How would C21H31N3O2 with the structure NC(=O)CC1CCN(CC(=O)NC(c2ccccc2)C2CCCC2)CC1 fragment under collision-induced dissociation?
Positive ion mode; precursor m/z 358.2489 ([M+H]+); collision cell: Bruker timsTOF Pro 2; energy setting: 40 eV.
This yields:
30-100%: 91.055, 155.118
5-30%: 81.071, 112.076, 117.071, 139.088, 159.117, 183.114
0-5%: 110.097, 126.092, 138.092, 200.140
Collision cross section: 198.9
